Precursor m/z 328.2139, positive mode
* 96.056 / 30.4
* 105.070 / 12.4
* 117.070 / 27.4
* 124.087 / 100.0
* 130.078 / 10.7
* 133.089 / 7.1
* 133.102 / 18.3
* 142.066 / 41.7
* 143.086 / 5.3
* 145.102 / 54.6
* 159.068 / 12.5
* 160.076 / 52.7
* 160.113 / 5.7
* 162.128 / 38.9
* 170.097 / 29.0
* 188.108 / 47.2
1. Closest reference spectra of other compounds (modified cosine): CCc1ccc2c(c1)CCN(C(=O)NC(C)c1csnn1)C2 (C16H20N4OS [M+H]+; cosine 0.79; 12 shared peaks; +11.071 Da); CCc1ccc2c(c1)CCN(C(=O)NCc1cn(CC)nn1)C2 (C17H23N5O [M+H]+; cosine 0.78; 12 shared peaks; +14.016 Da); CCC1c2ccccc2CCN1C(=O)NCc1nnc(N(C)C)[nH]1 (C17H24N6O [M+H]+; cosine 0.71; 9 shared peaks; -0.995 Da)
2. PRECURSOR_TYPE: [M+H]+
3. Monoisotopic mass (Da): 327.2059
4. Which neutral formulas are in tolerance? C10H27ClFN9 (+1.3 ppm), C15H26FN5O2 (-1.3 ppm), C18H25N5O (+2.2 ppm), C17H30ClN3O (-3.4 ppm); 17 CHNOPSFCl formulas within 10 ppm
5. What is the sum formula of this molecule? C18H25N5O
6. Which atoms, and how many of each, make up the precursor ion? C18H26N5O+
7. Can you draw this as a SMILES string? CCc1ccc2c(c1)CCN(C(=O)NCc1nn(CC)nc1C)C2
8. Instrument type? Bruker timsTOF Pro 2
9. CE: 40 eV
10. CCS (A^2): 187.9
